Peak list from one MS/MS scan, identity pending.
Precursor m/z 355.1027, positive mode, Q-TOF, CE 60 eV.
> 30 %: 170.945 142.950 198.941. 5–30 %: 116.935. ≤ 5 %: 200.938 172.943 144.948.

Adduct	[M+H]+
Formula	C16H23BrN2O2
Smiles	CC(C)Oc1cc(Br)cc(C(=O)N2CCC(N)CC2C)c1
